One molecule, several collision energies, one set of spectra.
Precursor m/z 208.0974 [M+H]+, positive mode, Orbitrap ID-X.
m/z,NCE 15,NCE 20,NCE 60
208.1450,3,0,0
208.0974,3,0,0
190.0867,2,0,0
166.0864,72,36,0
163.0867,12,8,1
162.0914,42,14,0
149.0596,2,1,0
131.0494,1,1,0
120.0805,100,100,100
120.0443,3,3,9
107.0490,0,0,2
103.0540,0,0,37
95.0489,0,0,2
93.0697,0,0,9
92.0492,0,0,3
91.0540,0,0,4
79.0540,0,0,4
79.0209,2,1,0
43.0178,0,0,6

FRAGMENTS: 166.0864 C9H12NO2+, 162.0914 C10H12NO+, 120.0805 C8H10N+, 103.0540 C8H7+
FORMULA: C11H13NO3
CLASS: Carboxylic acids and derivatives / Amino acids, peptides, and analogues
NP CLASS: Amino acids and Peptides; Small peptides
SMILES: O=C(C)NC(Cc1ccccc1)C(=O)O
NAME: N-Acetyl-L-phenylalanine
REPORTED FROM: Caenorhabditis elegans
